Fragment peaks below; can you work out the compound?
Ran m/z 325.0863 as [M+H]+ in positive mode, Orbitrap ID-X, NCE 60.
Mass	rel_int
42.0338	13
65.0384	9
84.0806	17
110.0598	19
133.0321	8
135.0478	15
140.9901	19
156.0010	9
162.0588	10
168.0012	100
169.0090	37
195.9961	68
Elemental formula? C14H14ClFN4O2
Can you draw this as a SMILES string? CCC1(O)CN(C(=O)c2cn(-c3cccc(Cl)c3F)nn2)C1
